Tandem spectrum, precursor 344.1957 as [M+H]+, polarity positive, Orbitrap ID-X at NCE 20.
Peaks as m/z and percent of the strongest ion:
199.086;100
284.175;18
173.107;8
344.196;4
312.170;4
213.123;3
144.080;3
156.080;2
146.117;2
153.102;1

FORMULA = C19H25N3O3
SMILES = COC(=O)C(CC(C)C)NC(=O)N1CCc2c([nH]c3ccccc23)C1
